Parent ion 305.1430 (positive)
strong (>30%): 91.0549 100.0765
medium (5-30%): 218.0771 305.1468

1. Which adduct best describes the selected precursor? [M+H]+
2. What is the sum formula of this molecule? C15H20N4OS
3. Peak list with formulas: 91.0549 C7H7+
4. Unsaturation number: 8
5. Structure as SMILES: Cn1c(CN2CCOCC2)nnc1SCc1ccccc1
6. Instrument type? Orbitrap ID-X
7. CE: NCE 30
